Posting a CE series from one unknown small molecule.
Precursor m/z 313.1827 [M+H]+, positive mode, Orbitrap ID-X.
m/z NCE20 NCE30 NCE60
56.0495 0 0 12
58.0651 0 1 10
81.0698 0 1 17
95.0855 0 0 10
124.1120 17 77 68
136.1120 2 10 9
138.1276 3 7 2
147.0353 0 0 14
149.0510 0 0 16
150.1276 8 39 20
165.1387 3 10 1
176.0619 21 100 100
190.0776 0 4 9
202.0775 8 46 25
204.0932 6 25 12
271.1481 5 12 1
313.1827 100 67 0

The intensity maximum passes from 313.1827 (C18H22FN4+) at low energy to 176.0619 (C9H7FN3+) at high energy.
Fragments: 271.1481 C16H18FN3+; 204.0932 C11H11FN3+; 202.0775 C11H9FN3+; 176.0619 C9H7FN3+; 150.1276 C10H16N+; 149.0510 C8H6FN2+; 147.0353 C8H4FN2+; 136.1120 C9H14N+
Formula: C18H21FN4
Smiles: C1C2CCCC2CN1C1CN(c2ncnc3ccc(F)cc23)C1
Name: 6-fluoro-4-(3-{octahydrocyclopenta[c]pyrrol-2-yl}azetidin-1-yl)quinazoline
